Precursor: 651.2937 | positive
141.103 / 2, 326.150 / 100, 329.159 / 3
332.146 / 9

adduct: [2M+H]+
neutral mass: 325.1426
formula: C18H19N3O3
smiles: Cc1cccc2c(O)c(C(=O)N3CCCC4C(=O)NCC43)cnc12
instrument: Bruker timsTOF Pro 2
collision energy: 20 eV
ccs: 240.2
